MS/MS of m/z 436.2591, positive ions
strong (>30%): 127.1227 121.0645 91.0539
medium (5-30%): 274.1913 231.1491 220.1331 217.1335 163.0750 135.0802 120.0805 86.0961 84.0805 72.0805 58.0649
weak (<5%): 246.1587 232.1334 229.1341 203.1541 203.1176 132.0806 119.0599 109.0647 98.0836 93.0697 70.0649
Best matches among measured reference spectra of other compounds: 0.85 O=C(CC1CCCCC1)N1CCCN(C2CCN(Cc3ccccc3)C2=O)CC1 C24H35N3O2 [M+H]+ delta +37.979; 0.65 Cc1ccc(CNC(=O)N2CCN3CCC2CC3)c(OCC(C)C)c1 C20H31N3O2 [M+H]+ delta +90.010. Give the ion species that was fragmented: [M+H]+. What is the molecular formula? C26H33N3O3. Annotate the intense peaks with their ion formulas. 274.1913 C16H24N3O+, 127.1227 C7H15N2+, 121.0645 C8H9O+, 91.0539 C7H7+, 58.0649 C3H8N+. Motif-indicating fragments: 91.0539 = benzyl/tropylium. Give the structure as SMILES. COc1ccccc1CCC(=O)N1CCCN(C2CCN(Cc3ccccc3)C2=O)CC1. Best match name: 1-BENZYL-3-{4-[3-(2-METHOXYPHENYL)PROPANOYL]-1,4-DIAZEPAN-1-YL}PYRROLIDIN-2-ONE. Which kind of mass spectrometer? Orbitrap ID-X. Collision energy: NCE 60%.
